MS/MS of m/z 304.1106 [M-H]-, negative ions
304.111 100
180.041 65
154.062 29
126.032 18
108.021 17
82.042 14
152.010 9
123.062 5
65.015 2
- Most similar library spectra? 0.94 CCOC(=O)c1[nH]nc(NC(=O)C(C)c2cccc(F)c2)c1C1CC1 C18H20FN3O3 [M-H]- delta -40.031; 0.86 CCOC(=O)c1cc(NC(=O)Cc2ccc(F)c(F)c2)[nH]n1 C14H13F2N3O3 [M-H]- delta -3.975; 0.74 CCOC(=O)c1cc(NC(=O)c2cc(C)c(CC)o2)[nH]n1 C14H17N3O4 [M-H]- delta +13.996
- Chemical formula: C15H16FN3O3
- What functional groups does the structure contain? ester; amide; benzene ring; pyrazole; aryl fluoride
- Annotation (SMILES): c1cc(F)cc(C(C)C(=O)Nc2cc(C(=O)OCC)n[nH]2)c1
- So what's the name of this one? ethyl 5-[2-(3-fluorophenyl)propanamido]-1H-pyrazole-3-carboxylate
- Which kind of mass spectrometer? Bruker timsTOF Pro 2
- Which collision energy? 20/40/60 eV combined
- CCS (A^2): 177.6
